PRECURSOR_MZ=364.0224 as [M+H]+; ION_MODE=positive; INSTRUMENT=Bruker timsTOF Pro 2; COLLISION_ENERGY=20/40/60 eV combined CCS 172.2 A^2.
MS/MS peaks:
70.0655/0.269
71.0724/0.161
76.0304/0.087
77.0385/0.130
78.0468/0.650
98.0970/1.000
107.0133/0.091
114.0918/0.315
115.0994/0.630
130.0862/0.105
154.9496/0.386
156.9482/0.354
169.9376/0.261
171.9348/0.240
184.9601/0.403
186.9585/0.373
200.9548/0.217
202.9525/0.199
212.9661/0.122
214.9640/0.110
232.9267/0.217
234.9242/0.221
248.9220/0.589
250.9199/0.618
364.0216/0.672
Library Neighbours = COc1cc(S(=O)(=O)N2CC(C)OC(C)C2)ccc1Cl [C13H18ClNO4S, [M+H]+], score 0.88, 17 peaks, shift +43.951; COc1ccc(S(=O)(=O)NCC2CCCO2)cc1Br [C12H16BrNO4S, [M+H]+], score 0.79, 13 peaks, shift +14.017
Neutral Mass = 363.0140
Formula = C13H18BrNO4S
Fragments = 115.0994 C6H13NO+, 98.0970 C6H12N+, 78.0468 C6H6+
Diagnostic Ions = 77.0385 = phenyl
Smiles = COc1ccc(S(=O)(=O)N2CC(C)OC(C)C2)cc1Br
